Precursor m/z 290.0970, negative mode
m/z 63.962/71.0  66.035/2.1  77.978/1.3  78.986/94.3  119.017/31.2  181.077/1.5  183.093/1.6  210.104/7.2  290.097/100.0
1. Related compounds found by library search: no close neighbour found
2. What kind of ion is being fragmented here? [M-H]-
3. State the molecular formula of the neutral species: C14H17N3O2S
4. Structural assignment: Cc1ccc2ncnc(NCC3(S(C)(=O)=O)CC3)c2c1
5. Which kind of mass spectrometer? Orbitrap ID-X, MSn scans merged into one pseudo-MS2
6. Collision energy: NCE 20/30/40/60 merged
